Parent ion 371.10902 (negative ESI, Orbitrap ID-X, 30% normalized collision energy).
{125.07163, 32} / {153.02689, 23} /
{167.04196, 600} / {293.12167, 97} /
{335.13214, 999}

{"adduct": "[M+Cl]-", "formula": "C16H18F2N4O2", "fragments": "335.13214 C16H17F2N4O2-, 293.12167 C14H15F2N4O-, 167.04196 C8H5F2N2-, 125.07163 C6H9N2O-", "neutral_losses": "ClH (hydrogen chloride) to 335.13214", "rdbe": "9", "smiles": "c12cc(F)c(F)cc1ncn2CC(=O)NC1CCN(C(C)=O)CC1"}
